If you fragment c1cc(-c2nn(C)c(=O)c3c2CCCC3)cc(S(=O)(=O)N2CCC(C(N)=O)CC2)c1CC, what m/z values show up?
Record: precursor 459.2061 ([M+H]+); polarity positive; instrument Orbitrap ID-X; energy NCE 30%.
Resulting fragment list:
over 30% | 267.1487, 360.1371, 414.1840
5 to 30% | 82.0648, 317.1315, 442.1791, 459.2053
up to 5% | 268.1569, 331.1107
